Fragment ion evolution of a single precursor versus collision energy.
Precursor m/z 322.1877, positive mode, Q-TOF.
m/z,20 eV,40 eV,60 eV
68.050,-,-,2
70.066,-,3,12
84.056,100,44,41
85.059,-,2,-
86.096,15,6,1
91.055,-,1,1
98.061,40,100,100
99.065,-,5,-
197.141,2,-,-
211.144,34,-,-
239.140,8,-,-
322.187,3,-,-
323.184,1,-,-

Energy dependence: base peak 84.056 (C3H6N3+) at low CE -> 98.061 (C5H8NO+) at high CE.
Question: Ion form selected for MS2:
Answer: [M+H]+
Question: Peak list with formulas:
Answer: 211.144 C11H19N2O2+, 98.061 C5H8NO+, 86.096 C5H12N+, 84.056 C3H6N3+, 70.066 C4H8N+
Question: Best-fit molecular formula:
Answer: C15H23N5O3
Question: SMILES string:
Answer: CC(C)CC(NC(=O)C1CCC(=O)N1C)C(=O)Nc1cc[nH]n1
